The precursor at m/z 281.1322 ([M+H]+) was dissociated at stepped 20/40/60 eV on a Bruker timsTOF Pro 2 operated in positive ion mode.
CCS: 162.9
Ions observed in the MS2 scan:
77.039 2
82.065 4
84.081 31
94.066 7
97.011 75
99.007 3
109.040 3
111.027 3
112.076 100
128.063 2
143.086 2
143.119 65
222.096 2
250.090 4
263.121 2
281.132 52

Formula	C14H20N2O2S
Fragments	143.119 C7H15N2O+, 112.076 C6H10NO+, 97.011 C5H5S+, 94.066 C6H8N+, 84.081 C5H10N+
Groups	amide; piperidine; thiophene
Smiles	CNC(=O)C1CCN(C(=O)CCc2cccs2)CC1
